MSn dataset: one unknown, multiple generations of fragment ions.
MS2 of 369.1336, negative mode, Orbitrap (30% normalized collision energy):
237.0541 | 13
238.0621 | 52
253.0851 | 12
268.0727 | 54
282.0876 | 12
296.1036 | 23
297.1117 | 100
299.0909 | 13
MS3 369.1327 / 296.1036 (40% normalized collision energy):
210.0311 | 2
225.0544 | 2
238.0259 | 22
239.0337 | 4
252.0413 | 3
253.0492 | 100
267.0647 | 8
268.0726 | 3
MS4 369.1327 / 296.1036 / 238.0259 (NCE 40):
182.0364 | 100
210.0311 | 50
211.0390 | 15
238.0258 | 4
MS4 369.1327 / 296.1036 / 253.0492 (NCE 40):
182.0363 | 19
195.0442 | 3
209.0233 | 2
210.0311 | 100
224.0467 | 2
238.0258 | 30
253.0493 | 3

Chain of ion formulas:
C21H21O6-, minus C3H5O2 gives C18H16O4-, minus C4H10 gives C14H6O4-
C21H21O6-, minus C3H5O2 gives C18H16O4-, minus C3H7 gives C15H9O4-
Q: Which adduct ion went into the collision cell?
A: [M-H]-
Q: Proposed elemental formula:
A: C21H22O6
Q: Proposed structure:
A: CCOc1cc2c(C(=O)O)cc3ccc(OC)c(OCC)c3c2cc1OC
